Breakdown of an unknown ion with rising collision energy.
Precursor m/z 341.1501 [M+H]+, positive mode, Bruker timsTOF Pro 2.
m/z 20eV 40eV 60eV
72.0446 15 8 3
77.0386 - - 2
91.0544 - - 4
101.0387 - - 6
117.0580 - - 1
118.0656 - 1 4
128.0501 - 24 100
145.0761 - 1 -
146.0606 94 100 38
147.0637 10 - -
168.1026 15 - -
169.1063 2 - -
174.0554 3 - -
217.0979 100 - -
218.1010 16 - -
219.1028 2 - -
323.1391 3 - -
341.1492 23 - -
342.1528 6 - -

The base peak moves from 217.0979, C12H13N2O2+, at the lowest energy to 128.0501, C9H6N+, at the highest.
Fragments	217.0979 C12H13N2O2+, 168.1026 C9H14NO2+, 146.0606 C9H8NO+, 128.0501 C9H6N+, 72.0446 C3H6NO+
Formula	C19H20N2O4
Name	N-[2-(4-methoxyphenoxy)ethyl]-2-oxo-1,2,3,4-tetrahydroquinoline-4-carboxamide
Smiles	COc1ccc(OCCNC(=O)C2CC(=O)Nc3ccccc32)cc1
